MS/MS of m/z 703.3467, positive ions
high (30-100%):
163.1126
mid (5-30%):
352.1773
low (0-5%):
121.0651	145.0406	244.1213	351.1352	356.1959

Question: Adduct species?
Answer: [2M+H]+
Question: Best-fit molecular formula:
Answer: C19H21N5O2
Question: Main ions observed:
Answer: 352.1773 C19H22N5O2+, 163.1126 C11H15O+, 121.0651 C8H9O+
Question: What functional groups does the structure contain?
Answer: amide; methoxy; benzene ring
Question: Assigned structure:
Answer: COc1ccc(C(NC(=O)c2cccc(-n3cnnn3)c2)C(C)C)cc1
Question: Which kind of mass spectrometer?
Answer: Bruker timsTOF Pro 2
Question: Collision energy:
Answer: 40 eV
Question: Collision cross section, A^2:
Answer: 258.1
